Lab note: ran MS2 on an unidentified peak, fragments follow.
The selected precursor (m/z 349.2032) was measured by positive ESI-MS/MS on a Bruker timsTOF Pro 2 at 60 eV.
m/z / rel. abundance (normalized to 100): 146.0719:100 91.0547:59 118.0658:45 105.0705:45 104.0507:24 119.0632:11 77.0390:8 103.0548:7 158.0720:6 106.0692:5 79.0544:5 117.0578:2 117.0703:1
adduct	[M+H]+
formula	C21H24N4O
name	N-(2,2-dimethyl-1-phenylpropyl)-2-(3-phenyl-1H-1,2,4-triazol-1-yl)acetamide
smiles	CC(C)(C)C(NC(=O)Cn1cnc(-c2ccccc2)n1)c1ccccc1
